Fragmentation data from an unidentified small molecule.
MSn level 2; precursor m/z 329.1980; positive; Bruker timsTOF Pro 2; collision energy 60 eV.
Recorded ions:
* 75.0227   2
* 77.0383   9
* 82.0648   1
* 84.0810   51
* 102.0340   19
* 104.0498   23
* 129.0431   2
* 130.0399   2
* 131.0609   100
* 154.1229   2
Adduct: [M+H]+
What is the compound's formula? C18H24N4O2
Key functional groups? amide; aniline nitrogen; nitrile; benzene ring; piperidine
What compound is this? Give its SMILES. N1(C(=O)CNc2ccc(C#N)cc2)CCCC(NC(=O)C(C)C)C1
